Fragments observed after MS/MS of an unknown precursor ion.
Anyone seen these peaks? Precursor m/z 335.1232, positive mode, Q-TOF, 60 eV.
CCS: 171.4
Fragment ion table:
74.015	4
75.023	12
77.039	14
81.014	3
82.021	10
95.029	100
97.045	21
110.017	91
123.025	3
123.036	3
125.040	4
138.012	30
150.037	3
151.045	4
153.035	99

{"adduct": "[M+H]+", "precursor_ion": "C17H20FN2O2S+", "fragments": "153.035 C8H6FO2+; 138.012 C7H3FO2+; 110.017 C6H3FO+; 97.045 C6H6F+; 95.029 C6H4F+", "formula": "C17H19FN2O2S", "rdbe": "9", "smiles": "COc1ccc(F)cc1C(=O)N1CCCC(c2nc(C)cs2)C1", "name": "1-(5-fluoro-2-methoxybenzoyl)-3-(4-methyl-1,3-thiazol-2-yl)piperidine"}
